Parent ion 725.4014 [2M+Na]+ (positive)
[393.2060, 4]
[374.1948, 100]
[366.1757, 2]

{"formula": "C20H25N5O", "instrument": "Bruker timsTOF Pro 2", "collision_energy": "60 eV", "ccs": "278.2"}
